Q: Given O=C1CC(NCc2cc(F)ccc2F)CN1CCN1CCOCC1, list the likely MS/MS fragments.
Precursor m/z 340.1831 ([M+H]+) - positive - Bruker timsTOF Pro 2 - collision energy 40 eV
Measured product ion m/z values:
m/z (Th)	relative abundance	Ion
82.0663	9	C5H8N+
100.0765	4	C5H10NO+
110.0609	70
114.0921	4	C6H12NO+
126.0793	2	C6H10N2O+
127.0364	27	C7H5F2+
168.0628	6	C9H8F2N+
182.0788	3	C10H10F2N+
183.0753	4	C9H9F2N2+
194.0786	21	C11H10F2N+
209.0894	3	C11H11F2N2+
211.1050	18	C11H13F2N2+
253.1159	100	C13H15F2N2O+
CCS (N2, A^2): 176.4
